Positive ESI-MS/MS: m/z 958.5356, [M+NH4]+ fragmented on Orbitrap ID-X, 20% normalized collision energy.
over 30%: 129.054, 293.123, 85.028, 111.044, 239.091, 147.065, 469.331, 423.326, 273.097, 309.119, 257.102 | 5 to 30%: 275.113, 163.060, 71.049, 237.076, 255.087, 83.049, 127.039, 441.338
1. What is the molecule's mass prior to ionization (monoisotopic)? 940.5032
2. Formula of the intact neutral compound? C48H76O18
3. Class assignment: Terpene glycosides
4. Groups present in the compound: carboxylic acid, alcohol, glycoside
5. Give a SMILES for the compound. CC1CCC2(C(=O)O)CCC3(C(=O)O)C(=CCC4C5(C)CCC(OC6OC(CO)C(O)C(OC7OC(C)C(OC8OC(C)C(O)C(O)C8O)C(O)C7O)C6O)C(C)(C)C5CCC43C)C2C1C
